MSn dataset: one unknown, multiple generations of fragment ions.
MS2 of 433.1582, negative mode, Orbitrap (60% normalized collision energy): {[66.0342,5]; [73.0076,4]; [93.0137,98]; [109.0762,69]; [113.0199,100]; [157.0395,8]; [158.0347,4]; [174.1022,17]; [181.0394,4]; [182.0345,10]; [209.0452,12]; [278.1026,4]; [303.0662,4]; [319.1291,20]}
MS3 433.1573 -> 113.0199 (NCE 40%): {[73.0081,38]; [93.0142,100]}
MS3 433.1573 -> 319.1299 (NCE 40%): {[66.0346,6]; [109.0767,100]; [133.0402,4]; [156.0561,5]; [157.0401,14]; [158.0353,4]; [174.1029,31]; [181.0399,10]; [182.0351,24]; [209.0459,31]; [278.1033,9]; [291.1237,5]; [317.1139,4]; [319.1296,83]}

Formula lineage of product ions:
C23H19F2N6O- -(C17H16N6O)-> C6H3F2-
{"adduct": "[M-H]-", "formula": "C23H20F2N6O", "smiles": "Cc1nn(-c2ccc(Nc3ccc(NC(=O)c4c(F)cccc4F)cc3)nn2)c(C)c1C"}
